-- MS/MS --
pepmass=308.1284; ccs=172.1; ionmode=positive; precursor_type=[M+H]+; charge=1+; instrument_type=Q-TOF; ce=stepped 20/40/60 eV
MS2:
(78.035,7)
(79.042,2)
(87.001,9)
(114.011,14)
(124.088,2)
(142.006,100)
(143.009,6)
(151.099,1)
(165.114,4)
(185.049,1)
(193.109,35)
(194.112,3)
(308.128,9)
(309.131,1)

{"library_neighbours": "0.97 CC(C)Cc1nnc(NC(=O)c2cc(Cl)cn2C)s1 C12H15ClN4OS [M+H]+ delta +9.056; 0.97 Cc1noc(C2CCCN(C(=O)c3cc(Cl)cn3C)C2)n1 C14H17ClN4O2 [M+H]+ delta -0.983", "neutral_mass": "307.1200", "formula": "C14H18ClN5O", "fragments": "193.109 C9H13N4O+; 142.006 C6H5ClNO+; 114.011 C5H5ClN+", "groups": "amide; piperazine; pyrazole; aryl chloride", "smiles": "Cc1cc(N2CCN(C(=O)c3cc(Cl)cn3C)CC2)n[nH]1"}
